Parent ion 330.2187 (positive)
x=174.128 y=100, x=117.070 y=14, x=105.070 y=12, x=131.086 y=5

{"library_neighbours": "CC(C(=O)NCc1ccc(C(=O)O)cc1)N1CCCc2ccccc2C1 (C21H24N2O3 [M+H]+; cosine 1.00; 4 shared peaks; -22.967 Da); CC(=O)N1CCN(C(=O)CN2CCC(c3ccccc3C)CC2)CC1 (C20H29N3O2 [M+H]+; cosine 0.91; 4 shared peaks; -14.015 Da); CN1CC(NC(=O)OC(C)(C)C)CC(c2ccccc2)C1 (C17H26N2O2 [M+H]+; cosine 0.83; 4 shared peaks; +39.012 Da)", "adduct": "[M+H]+", "candidate_formulas": "C19H27N3O2 (+3.3 ppm), C14H27F4N3O (+7.3 ppm), C14H25F2N7 (-7.7 ppm), C16H28F5N (-8.4 ppm); 19 CHNOPSFCl formulas within 10 ppm", "formula": "C19H27N3O2", "smiles": "CC(C(=O)N1CCCC(C(N)=O)C1)N1CCCc2ccccc2C1", "instrument": "Bruker timsTOF Pro 2", "collision_energy": "40 eV"}
